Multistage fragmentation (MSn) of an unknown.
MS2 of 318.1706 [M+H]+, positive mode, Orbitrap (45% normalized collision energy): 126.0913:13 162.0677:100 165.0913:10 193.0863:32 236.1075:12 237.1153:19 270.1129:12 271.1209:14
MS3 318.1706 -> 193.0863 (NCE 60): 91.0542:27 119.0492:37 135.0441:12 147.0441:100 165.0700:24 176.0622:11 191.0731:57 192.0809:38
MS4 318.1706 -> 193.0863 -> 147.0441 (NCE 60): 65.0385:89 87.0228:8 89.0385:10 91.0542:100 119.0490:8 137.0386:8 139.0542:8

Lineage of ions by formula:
C18H24NO4+ -(C7H11NO)-> C11H13O3+ -(C2H6O)-> C9H7O2+
Question: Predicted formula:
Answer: C18H23NO4
Question: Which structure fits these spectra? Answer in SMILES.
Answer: COc1cc2c(cc1OC)C1C(O)C(OC)C=C3CCN(C2)C31
Question: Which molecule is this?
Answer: Galanthine
